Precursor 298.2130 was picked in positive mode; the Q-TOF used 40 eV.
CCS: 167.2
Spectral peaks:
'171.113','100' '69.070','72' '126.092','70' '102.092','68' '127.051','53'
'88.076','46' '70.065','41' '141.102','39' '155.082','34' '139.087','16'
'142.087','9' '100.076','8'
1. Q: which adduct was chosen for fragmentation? [M+H]+
2. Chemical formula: C15H27N3O3
3. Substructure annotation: lactam; methoxy; urea
4. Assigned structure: COCCN1CCCN(C(=O)N(C)C2CCCC2)CC1=O
